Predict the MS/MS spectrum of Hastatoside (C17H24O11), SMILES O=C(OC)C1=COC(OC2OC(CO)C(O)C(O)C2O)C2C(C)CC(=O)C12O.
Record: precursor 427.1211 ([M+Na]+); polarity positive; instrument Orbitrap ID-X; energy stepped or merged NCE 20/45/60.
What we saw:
(427.1213 100)
(265.0681 27)
(247.0576 21)
(215.0317 9)
(163.0363 2)
(163.0002 2)
